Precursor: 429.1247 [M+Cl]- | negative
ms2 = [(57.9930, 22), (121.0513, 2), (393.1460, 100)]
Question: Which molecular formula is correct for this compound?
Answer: C20H19FN6O2
Question: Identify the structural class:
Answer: Quinolines and derivatives / Haloquinolines
Question: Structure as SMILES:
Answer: O=C(NO)c1cnc(N2CC3C(C2)C3NCc2ccc3cc(F)ccc3n2)nc1
Question: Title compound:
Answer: Nanatinostat
Question: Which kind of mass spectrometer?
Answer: Orbitrap ID-X
Question: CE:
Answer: stepped or merged NCE 15/20/60
